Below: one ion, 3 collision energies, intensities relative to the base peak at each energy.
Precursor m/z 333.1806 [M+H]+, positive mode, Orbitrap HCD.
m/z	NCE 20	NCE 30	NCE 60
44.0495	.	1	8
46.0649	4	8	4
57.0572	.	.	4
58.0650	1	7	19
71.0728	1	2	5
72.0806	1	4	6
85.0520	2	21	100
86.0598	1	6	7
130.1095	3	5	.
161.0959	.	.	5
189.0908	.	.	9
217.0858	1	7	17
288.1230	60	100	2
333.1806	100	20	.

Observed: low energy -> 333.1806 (C18H25N2O4+) base peak; high energy -> 85.0520 (C4H7NO+) base peak.
1. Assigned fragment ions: 288.1230 C16H18NO4+, 217.0858 C13H13O3+, 85.0520 C4H7NO+, 58.0650 C3H8N+
2. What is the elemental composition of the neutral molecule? C18H24N2O4
3. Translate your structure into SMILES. Cc1c(C)c2ccc(OCC(=O)NCCN(C)C)c(C)c2oc1=O
